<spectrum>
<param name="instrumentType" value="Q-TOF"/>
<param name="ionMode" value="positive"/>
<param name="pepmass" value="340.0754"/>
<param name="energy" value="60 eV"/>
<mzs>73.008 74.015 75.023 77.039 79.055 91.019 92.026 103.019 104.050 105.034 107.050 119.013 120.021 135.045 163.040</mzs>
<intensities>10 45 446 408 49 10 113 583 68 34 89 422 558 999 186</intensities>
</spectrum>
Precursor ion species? [M+H]+. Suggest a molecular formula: C17H13N3O3S. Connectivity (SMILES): COC(=O)c1cccc(C(=O)Nc2nnc(-c3ccccc3)s2)c1.
